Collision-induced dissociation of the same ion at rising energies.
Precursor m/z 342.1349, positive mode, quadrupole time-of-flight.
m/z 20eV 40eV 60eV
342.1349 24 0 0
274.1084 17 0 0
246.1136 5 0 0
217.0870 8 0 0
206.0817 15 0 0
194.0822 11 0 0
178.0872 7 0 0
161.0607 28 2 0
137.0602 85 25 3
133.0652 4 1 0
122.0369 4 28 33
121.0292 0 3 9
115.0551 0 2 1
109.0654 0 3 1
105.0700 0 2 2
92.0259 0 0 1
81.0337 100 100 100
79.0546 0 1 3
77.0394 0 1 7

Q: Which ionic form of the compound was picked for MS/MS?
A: [M+H]+
Q: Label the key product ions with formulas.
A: 274.1084 C15H16NO4+; 206.0817 C11H12NO3+; 194.0822 C10H12NO3+; 161.0607 C10H9O2+; 137.0602 C8H9O2+; 122.0369 C7H6O2+; 81.0337 C5H5O+
Q: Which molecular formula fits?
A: C19H19NO5
Q: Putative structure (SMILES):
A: COc1ccccc1OCC(=O)N(Cc1ccco1)Cc1ccco1
